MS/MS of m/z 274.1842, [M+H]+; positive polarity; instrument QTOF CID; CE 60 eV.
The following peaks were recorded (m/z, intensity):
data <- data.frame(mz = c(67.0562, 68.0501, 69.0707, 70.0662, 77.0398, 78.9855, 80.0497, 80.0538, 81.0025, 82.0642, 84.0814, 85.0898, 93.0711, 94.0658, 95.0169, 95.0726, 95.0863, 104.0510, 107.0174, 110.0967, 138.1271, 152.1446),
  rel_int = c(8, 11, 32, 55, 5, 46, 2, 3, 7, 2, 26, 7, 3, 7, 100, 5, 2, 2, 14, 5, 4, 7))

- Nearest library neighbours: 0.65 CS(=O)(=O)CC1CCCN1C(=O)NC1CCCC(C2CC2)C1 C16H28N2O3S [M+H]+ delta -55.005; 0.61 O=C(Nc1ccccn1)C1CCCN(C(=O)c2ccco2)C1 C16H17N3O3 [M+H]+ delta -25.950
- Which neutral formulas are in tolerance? C12H21F2N5 (+1.5 ppm), C14H27NO2S (+2.5 ppm), C9H22F3N5O (-2.6 ppm)
- Identify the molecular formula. C14H27NO2S
- Identify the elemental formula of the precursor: C14H28NO2S+
- DBE: 2
- Top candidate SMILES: CCC1CCC(N(CCS(C)(=O)=O)C2CC2)CC1
